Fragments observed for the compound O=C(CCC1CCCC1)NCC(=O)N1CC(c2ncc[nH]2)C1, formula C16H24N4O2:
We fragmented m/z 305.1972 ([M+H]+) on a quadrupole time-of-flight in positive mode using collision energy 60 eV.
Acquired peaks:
ms2 <- data.frame(Mz = c(77.039, 79.055, 81.046, 81.071, 95.061, 107.061, 124.088),
  RelativeIntensity = c(3, 9, 2, 2, 100, 8, 3))
